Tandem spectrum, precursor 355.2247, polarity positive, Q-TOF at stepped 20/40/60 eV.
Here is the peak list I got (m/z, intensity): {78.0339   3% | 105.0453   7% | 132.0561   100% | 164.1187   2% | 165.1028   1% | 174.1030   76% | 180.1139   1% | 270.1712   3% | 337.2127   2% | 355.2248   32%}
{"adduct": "[M+H]+", "neutral_mass": "354.2168", "formula": "C19H26N6O", "groups": "secondary amine, pyridine, imidazole, pyrazole", "smiles": "CCn1ccnc1C1OCCC1NCc1cnc2c(cnn2C(C)C)c1"}
